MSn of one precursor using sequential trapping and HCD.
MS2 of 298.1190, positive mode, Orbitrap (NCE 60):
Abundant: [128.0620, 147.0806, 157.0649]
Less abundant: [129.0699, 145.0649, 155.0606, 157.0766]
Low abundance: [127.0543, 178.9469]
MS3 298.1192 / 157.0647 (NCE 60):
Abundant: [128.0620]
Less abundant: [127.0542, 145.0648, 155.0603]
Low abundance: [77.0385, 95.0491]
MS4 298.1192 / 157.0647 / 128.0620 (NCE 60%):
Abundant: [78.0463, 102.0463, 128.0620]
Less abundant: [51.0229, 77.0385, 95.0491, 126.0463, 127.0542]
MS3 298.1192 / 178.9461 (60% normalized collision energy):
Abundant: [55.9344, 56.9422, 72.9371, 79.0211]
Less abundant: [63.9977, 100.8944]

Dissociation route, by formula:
C16H16N3O3+, minus C5H7N3O2 gives C11H9O+, minus CHO gives C10H8+
1. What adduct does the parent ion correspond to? [M+H]+
2. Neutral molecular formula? C16H15N3O3
3. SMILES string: COC(=O)c1[nH]ncc1NC(=O)c1ccc2c(c1)CCC=C2
